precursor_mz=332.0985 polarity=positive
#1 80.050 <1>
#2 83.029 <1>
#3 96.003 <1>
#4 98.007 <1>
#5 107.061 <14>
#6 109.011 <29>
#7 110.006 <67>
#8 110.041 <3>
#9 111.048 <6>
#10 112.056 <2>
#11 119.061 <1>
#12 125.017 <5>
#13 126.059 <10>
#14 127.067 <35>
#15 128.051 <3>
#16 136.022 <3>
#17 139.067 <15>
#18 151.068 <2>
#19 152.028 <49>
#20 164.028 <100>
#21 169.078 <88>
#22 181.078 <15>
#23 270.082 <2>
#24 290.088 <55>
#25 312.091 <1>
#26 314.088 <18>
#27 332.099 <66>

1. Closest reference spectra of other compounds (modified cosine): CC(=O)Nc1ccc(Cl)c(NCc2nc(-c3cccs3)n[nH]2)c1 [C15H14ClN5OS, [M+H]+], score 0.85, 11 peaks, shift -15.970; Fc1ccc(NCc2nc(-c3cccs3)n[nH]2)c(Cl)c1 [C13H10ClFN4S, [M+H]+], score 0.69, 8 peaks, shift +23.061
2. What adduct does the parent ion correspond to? [M+H]+
3. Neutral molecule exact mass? 331.0903
4. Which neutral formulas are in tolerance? C15H14FN5OS (+2.8 ppm), C11H19F2NO6S (+3.3 ppm), C10H21NO9S (-7.5 ppm), C12H24ClFNO2PS (-7.8 ppm); 64 CHNOPSFCl formulas within 10 ppm
5. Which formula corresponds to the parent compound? C15H14FN5OS
6. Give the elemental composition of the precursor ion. C15H15FN5OS+
7. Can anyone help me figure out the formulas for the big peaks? 314.088 C15H13FN5S+, 290.088 C13H13FN5S+, 181.078 C9H10FN2O+, 169.078 C8H10FN2O+, 152.028 C6H6N3S+, 139.067 C7H8FN2+, 127.067 C6H8FN2+, 107.061 C6H7N2+
8. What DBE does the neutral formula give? 11
9. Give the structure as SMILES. c1cc(NC(C)=O)cc(NCc2nc(-c3cccs3)n[nH]2)c1F
10. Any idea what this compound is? N-[4-fluoro-3-({[3-(thiophen-2-yl)-1H-1,2,4-triazol-5-yl]methyl}amino)phenyl]acetamide
11. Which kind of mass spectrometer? Bruker timsTOF Pro 2
12. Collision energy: stepped 20/40/60 eV
13. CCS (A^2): 170.9
